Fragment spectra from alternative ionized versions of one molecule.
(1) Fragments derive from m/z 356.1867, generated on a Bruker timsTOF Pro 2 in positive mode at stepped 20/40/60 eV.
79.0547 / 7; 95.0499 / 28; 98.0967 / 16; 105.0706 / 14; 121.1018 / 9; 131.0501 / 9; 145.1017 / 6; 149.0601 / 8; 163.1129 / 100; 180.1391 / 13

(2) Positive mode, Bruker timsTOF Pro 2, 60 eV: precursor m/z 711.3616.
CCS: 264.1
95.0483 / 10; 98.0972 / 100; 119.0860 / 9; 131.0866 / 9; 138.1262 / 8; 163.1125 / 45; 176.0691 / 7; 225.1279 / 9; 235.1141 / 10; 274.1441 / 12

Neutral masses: 355.1794 from 356.1867 as [M+H]+; 355.1772 from 711.3616 as [2M+H]+.
- Give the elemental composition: C21H25NO4
- Assign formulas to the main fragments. from the [2M+H]+ precursor, 274.1441 C16H20NO3+; 163.1125 C11H15O+; 131.0866 C10H11+; 98.0972 C6H12N+; 95.0483 C6H7O+
- What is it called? 4-{3-[2-(5-methylfuran-2-yl)azepan-1-yl]-3-oxopropyl}benzoic acid
- Compound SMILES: c1(C(=O)O)ccc(CCC(=O)N2CCCCCC2c2ccc(C)o2)cc1
